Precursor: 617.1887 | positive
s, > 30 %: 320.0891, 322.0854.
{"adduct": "[2M+Na]+", "formula": "C12H16ClN5O2", "instrument": "Bruker timsTOF Pro 2", "collision_energy": "stepped 20/40/60 eV", "ccs": "224.1"}
